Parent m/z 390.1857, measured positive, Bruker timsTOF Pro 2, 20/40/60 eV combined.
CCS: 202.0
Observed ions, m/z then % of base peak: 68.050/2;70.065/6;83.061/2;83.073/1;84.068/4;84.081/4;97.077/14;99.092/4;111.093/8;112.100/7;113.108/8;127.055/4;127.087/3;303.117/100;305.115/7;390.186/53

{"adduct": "[M+H]+", "neutral_mass": "389.1773", "precursor_ion": "C20H28N3O3S+", "fragments": "303.117 C16H19N2O2S+; 113.108 C6H13N2+; 112.100 C6H12N2+; 111.093 C6H11N2+; 97.077 C5H9N2+", "formula": "C20H27N3O3S", "rdbe": "9", "groups": "amide; tertiary amine; sulfonamide; benzene ring; piperazine", "smiles": "CCCNC(=O)C(C)N1CCN(S(=O)(=O)c2ccc3ccccc3c2)CC1"}
